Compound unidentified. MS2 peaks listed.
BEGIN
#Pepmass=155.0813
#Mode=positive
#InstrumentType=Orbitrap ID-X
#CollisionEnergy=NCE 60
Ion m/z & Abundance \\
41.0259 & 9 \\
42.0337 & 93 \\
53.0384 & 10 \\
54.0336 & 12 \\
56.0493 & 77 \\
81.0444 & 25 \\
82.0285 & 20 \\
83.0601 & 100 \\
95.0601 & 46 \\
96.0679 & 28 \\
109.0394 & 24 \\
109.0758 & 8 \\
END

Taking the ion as [M+H]+, the neutral mass is 155.0813 - 1.0073 = 154.0740 Da.
The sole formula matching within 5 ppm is C7H10N2O2, at -1.3 ppm with RDBE 4.
Assigned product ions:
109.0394 C5H5N2O+, loss of C2H6O
96.0679 C5H8N2+, loss of C2H3O2
95.0601 C5H7N2+, loss of C2H4O2
83.0601 C4H7N2+, loss of C3H4O2
81.0444 C4H5N2+, loss of C3H6O2
Rough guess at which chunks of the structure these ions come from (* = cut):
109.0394 *C(=O)c1cn(C)nc1*
83.0601 *c1cn(C)nc1*
81.0444 *c1cn(C)nc1*
Everything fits 3-ethyl-1-methyl-1H-pyrazole-4-carboxylic acid, C7H10N2O2, SMILES CCc1nn(C)cc1C(=O)O.
